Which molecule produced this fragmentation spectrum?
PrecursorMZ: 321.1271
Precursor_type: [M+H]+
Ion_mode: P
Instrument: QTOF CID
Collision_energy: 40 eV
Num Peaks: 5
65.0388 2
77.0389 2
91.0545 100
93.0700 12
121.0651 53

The [M+H]+ assignment implies a neutral mass of 321.1271 - 1.0073 = 320.1198 Da.
Formula: C16H20N2O3S, +1.1 ppm, RDBE 8 (one of 53 candidates at 10 ppm).
Taking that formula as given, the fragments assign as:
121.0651 C8H9O+, loss of C8H12N2O2S
93.0700 C7H9+, loss of C9H12N2O3S
91.0545 C7H7+, loss of C9H14N2O3S; benzyl/tropylium
Assign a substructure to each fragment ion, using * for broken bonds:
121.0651 *Cc1ccccc1OC
Annotation: CNS(=O)(=O)c1cccc(CNCc2ccccc2OC)c1, C16H20N2O3S
